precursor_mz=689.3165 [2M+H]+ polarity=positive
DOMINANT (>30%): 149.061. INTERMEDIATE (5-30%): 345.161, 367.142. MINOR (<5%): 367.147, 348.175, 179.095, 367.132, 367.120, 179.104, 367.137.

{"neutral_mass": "344.1536", "formula": "C19H21FN2O3", "fragments": "345.161 C19H22FN2O3+", "rdbe": "10", "smiles": "COc1ccc(C(=O)NCCNC(=O)Cc2ccc(F)cc2)c(C)c1", "instrument": "Bruker timsTOF Pro 2", "collision_energy": "40 eV", "ccs": "264.4"}
